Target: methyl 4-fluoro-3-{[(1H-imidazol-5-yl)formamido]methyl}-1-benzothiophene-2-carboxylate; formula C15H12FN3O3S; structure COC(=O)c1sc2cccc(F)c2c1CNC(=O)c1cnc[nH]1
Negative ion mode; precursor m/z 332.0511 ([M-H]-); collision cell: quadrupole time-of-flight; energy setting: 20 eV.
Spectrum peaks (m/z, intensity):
m/e  rel_int  label
256.036  1000  C13H7FN3S-
206.008  789  C10H5FNOS-
300.025  515  C14H7FN3O2S-
332.051  390  C15H11FN3O3S-
206.015  145
206.018  106
280.016  99
280.026  50
207.005  39
Collision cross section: 171.3
